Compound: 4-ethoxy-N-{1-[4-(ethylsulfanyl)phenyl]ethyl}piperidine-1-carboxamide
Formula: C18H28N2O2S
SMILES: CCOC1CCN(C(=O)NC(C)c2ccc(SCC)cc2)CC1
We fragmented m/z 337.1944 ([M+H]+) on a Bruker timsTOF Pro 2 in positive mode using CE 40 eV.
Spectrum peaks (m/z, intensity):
167.070 57
165.074 999
137.042 270
136.034 101
135.027 172
128.071 57
109.011 32
105.070 64
104.062 49
103.054 41
91.054 27
84.081 125
Ion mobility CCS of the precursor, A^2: 190.4
